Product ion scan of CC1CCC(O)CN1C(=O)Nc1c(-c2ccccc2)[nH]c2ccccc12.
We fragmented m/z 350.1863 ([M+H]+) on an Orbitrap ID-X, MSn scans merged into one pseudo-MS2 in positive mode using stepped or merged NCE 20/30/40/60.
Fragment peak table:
      M/Z rel. int. Annotation
-----------------------------
   44.049     0.064    C2H6N+
   55.054     0.352     C4H7+
   56.049     0.295    C3H6N+
   81.070     0.128     C6H9+
   98.096     0.785   C6H12N+
  104.049     0.056    C7H6N+
  116.107     1.000  C6H14NO+
  165.070     0.058
  182.096     0.126
  192.081     0.060  C14H10N+
  193.089     0.122  C14H11N+
  209.107     0.381 C14H13N2+
